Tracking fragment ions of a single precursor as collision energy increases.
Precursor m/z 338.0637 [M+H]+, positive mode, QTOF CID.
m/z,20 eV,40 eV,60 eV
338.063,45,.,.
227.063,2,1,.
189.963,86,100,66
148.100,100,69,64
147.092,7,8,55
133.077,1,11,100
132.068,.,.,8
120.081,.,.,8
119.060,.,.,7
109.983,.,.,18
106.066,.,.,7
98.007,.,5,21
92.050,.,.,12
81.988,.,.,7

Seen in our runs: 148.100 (C9H12N2+) tops the low-energy scan, 133.077 (C8H9N2+) tops the high-energy scan.
1. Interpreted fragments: 189.963 C5H4NO3S2+; 148.100 C9H12N2+; 147.092 C9H11N2+; 133.077 C8H9N2+; 98.007 C4H4NS+; 92.050 C6H6N+
2. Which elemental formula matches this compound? C14H15N3O3S2
3. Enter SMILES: CN1CCN(C(=O)c2csc(S(N)(=O)=O)c2)c2ccccc21
